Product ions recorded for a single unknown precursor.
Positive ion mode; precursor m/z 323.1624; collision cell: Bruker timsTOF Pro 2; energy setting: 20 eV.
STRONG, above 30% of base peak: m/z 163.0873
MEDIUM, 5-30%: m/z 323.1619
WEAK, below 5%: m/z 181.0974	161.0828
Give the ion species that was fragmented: [M+H]+. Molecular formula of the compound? C17H18N6O. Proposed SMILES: O=C(Nc1cccc(-c2nnc[nH]2)c1)c1n[nH]c2c1CCCCC2.
